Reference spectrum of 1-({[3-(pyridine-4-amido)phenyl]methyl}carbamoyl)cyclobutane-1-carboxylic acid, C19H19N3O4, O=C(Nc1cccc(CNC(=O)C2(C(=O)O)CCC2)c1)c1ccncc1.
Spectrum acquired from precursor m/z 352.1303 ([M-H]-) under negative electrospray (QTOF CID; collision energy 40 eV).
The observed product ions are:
78.035 | 18 / 118.030 | 6 / 145.040 | 3 /
201.067 | 46 / 226.098 | 39 / 229.098 | 100 /
280.109 | 74 / 308.140 | 44
Ion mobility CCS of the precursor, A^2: 182.2
